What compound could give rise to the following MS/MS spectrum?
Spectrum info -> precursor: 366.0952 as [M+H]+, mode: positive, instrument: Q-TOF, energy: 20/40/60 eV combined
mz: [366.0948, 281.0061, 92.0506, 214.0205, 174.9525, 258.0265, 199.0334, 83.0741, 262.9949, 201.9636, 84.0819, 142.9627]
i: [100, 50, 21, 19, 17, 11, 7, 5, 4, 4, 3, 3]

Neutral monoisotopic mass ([M+H]+): 366.0952 - 1.0073 = 365.0879 Da
Accurate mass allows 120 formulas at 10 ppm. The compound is C16H19N3O3S2 (+3.1 ppm, 9 rings plus double bonds).
MS2 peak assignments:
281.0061 C11H9N2O3S2+, loss of piperidine (C5H11N)
262.9949 C11H7N2O2S2+, loss of C5H13NO
258.0265 C10H12NO3S2+, loss of C6H8N2
201.9636 C6H4NO3S2+, loss of C10H16N2
199.0334 C11H7N2S+, loss of C5H13NO3S
174.9525 C5H3O3S2+, loss of C11H17N3
92.0506 C6H6N+, loss of C10H14N2O3S2
84.0819 C5H10N+, loss of C11H10N2O3S2; tetrahydropyridinium (piperidine type)
83.0741 C5H9N+, loss of C11H11N2O3S2
Proposed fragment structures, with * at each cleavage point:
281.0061 *S(=O)(=O)c1ccsc1C(=O)NCc1ccccn1
258.0265 *C(=O)c1sccc1S(=O)(=O)N1CCCCC1
201.9636 *CNC(=O)c1sccc1S(*)(=O)=O
174.9525 *C(=O)c1sccc1S(*)(=O)=O
On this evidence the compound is 3-(piperidine-1-sulfonyl)-N-[(pyridin-2-yl)methyl]thiophene-2-carboxamide (C16H19N3O3S2), SMILES s1ccc(S(=O)(=O)N2CCCCC2)c1C(=O)NCc1ccccn1.
